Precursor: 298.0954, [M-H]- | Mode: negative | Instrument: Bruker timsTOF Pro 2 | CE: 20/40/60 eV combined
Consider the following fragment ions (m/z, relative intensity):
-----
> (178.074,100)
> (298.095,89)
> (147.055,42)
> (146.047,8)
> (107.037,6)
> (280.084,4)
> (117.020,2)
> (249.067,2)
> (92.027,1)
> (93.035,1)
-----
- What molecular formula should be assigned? C14H13N5O3
- Annotated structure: COCc1ncc(-c2noc(-c3ccccc3O)n2)c(N)n1
